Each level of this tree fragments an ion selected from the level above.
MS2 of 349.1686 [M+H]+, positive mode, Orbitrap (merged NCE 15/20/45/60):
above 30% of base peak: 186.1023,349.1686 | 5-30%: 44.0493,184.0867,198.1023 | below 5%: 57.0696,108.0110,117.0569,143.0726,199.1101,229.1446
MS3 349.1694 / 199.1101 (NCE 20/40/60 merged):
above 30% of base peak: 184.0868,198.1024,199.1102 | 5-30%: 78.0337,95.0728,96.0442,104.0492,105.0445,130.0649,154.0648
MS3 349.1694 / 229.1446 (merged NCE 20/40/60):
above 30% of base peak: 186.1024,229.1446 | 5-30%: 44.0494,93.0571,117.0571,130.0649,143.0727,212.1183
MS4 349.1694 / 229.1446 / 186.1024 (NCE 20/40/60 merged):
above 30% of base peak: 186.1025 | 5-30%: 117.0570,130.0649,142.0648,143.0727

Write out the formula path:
C17H25N4O2S+, minus C5H12NO2S gives C12H13N3+
C17H25N4O2S+, minus C4H8O2S gives C13H17N4+, minus C2H5N gives C11H12N3+
What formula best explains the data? C17H24N4O2S
Molecular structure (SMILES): CCCCS(=O)(=O)NCCn1nc(-c2ccccn2)cc1C1CC1
